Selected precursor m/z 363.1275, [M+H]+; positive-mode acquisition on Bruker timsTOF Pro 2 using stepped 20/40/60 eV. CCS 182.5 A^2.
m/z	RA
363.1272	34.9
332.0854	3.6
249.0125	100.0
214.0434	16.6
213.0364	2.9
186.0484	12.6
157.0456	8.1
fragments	332.0854 C18H16ClFNO2+, 249.0125 C13H7ClFO2+, 157.0456 C11H6F+
neutral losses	CH5N (methylamine) to 332.0854
formula	C19H20ClFN2O2
rdbe	10
groups	amide, secondary amine, benzene ring, piperidine, aryl fluoride, aryl chloride
smiles	CNC1CCN(C(=O)c2cc(Cl)ccc2Oc2ccc(F)cc2)CC1
